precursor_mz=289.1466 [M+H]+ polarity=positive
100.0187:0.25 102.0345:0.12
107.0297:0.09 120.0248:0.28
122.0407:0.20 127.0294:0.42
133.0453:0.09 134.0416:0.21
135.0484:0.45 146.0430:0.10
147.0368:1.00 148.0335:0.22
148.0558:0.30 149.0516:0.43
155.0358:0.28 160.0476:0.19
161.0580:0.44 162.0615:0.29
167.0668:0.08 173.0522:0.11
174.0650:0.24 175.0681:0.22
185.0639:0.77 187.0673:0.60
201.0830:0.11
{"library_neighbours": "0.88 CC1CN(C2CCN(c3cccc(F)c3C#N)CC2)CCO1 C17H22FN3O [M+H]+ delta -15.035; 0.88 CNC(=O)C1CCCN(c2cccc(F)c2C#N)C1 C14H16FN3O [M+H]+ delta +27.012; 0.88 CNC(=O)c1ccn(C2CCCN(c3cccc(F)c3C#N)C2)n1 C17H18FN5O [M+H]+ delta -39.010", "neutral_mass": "288.1386", "formula": "C15H17FN4O", "fragments": "187.0673 C11H8FN2+; 185.0639 C12H8FN+; 149.0516 C8H6FN2+; 148.0558 C9H7FN+; 147.0368 C8H4FN2+; 135.0484 C8H6FN+; 127.0294 C8H3N2+; 120.0248 C7H3FN+", "smiles": "N#Cc1c(F)cccc1N1CCCC(N2CCNC2=O)C1", "instrument": "Bruker timsTOF Pro 2", "collision_energy": "60 eV", "ccs": "161.7"}
